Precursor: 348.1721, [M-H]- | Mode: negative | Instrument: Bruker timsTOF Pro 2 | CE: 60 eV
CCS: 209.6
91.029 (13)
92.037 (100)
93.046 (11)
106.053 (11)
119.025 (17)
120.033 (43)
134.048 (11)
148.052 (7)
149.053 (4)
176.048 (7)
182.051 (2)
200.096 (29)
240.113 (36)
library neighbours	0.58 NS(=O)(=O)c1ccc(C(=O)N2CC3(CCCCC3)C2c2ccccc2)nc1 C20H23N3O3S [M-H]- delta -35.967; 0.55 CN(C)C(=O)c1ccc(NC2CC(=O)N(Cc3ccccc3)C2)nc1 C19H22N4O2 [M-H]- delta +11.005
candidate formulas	C21H23N3O2 (+1.0 ppm), C19H28NO3P (-3.7 ppm), C16H23F4N3O (+4.7 ppm), C13H27F4N3OS (-4.9 ppm); 39 CHNOPSFCl formulas within 10 ppm
formula	C21H23N3O2
groups	amide, benzene ring, pyridine
smiles	CN(Cc1ccccc1)C(=O)c1ccc(NC(=O)C2(C)CC=CC2)nc1
